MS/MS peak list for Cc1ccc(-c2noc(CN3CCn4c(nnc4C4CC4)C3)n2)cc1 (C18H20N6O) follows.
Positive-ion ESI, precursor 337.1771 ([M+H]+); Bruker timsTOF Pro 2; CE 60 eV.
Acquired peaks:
High: 68.050 [C4H6N+]	91.055 [C7H7+]	121.077 [C7H9N2+]	122.072 [C6H8N3+]	124.087 [C6H10N3+]	133.077 [C8H9N2+]	145.076 [C9H9N2+]
Mid: 136.087 [C7H10N3+]
